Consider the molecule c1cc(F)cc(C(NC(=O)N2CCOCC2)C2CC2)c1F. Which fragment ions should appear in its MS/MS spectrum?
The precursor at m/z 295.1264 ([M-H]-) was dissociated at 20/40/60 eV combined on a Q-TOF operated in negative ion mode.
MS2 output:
m/z: 73.009 73.011 93.015 113.022 160.058 189.053 189.059 208.056 295.123
I(rel): 88 38 746 999 40 31 30 236 117
Collision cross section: 168.3
